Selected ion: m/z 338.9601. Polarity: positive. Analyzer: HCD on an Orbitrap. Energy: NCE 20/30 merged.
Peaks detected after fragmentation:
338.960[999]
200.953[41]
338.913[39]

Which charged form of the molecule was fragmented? [M+Na]+
Monoisotopic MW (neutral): 315.9709
Formula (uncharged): C10H9IN2O2
Library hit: ethyl 3-iodoimidazo[1,2-a]pyridine-8-carboxylate
SMILES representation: c1(I)cnc2c(C(=O)OCC)cccn12
